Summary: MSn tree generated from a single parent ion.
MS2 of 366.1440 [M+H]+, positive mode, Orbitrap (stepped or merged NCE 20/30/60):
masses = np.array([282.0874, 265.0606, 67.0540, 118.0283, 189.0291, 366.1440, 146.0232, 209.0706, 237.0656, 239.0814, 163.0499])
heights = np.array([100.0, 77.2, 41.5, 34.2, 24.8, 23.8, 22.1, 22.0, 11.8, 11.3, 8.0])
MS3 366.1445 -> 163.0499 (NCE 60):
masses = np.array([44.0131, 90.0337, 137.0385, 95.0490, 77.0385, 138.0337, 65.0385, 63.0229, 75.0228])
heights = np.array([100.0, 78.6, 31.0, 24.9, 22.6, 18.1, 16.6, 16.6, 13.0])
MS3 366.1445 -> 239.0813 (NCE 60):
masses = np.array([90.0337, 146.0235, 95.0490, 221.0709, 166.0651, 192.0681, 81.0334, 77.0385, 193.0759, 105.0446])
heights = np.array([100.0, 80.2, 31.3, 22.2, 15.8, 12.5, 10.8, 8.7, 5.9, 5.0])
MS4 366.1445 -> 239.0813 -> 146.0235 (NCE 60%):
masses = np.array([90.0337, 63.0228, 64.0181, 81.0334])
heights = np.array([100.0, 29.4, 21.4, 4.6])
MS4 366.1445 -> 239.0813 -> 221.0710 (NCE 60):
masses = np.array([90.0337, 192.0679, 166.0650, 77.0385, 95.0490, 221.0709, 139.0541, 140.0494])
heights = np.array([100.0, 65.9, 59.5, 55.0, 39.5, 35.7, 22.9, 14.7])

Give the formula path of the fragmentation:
C20H20N3O4+ -(C12H13NO2)-> C8H7N2O2+
C20H20N3O4+ -(C6H9NO2)-> C14H11N2O2+ -(C6H7N)-> C8H4NO2+
C20H20N3O4+ -(C6H9NO2)-> C14H11N2O2+ -(H2O)-> C14H9N2O+
Candidate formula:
C20H19N3O4
Assigned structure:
O=C(NC(CO)C1CC1)c1ccc2c(=O)n(-c3ccccc3)c(=O)[nH]c2c1
